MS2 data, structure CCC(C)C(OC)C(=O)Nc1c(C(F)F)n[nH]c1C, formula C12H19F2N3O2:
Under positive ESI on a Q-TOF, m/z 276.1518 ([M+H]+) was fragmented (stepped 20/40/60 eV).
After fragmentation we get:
**High (above 30% of base peak)** 154.0418 / 174.0481 [C6H6F2N3O+] / 182.1095 / 204.1139 / 224.1202 / 276.1527 [C12H20F2N3O2+]
**Mid (5-30%)** 136.0514 / 162.1033 / 164.0827 / 176.1190 / 182.0730 [C8H9FN3O+] / 216.1317 [C10H16F2N3+]
**Low (below 5%)** 128.0626 / 140.0627 / 147.0799 / 148.0872 [C8H10N3+] / 150.0666 [C7H8N3O+] / 159.0925 / 162.0669 / 178.0986
Collision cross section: 229.6
